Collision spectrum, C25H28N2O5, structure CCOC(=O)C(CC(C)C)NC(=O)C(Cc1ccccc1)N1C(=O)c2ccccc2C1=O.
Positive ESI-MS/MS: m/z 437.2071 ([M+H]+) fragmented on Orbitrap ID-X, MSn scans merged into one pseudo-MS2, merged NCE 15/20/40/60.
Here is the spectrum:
strong (>30%): 103.0541 [C8H7+] 232.0754 [C16H10NO+] 250.0859 [C16H12NO2+] 363.1700 [C22H23N2O3+]
medium (5-30%): 77.0385 [C6H5+] 204.0807 [C15H10N+] 278.0810 [C17H12NO3+] 391.1651 [C23H23N2O4+]
